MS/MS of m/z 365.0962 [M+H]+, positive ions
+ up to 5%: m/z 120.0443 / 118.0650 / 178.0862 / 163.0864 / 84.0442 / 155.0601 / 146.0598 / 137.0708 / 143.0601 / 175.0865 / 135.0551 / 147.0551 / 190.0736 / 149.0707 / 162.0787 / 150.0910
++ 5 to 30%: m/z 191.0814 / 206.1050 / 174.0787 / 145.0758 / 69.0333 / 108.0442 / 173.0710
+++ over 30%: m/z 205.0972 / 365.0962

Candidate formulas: C20H14ClFN4 (-0.5 ppm), C17H17FN2O4S (-1.1 ppm), C10H21ClN2O10 (+1.2 ppm), C10H23ClFN4O3PS (-3.2 ppm); 73 CHNOPSFCl formulas within 5 ppm
What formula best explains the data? C17H17FN2O4S
Can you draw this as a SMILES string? c1cccc(F)c1S(=O)(=O)Nc1ccc(OC)c(N2CCCC2=O)c1
Which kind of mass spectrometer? Orbitrap ID-X
Collision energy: NCE 20/30/45/60 merged
